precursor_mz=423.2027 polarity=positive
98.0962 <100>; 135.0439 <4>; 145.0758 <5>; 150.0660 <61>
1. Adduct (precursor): [M+H]+
2. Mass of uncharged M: 422.1954
3. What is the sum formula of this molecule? C23H26N4O4
4. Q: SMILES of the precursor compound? Cc1cn2nc(OCC3CCN(C(=O)CC4COc5ccccc5O4)CC3)ccc2n1
5. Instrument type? Orbitrap ID-X
6. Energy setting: 60% (normalized)
